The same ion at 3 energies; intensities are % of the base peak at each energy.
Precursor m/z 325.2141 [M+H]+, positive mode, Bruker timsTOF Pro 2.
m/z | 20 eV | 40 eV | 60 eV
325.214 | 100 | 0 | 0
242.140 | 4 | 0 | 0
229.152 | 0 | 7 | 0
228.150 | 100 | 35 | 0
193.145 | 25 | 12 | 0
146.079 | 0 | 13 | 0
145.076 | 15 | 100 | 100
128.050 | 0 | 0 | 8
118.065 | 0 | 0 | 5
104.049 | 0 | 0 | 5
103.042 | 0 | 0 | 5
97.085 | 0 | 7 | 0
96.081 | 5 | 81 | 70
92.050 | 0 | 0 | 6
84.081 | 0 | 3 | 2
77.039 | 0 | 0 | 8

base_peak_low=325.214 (C18H25N6+); base_peak_high=145.076 (C9H9N2+)
1. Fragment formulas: 228.150 C14H18N3+, 193.145 C10H17N4+, 145.076 C9H9N2+, 96.081 C6H10N+
2. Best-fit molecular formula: C18H24N6
3. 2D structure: Cc1nc(C)n(CC2CCCN2Cc2nc3ccccc3n2C)n1
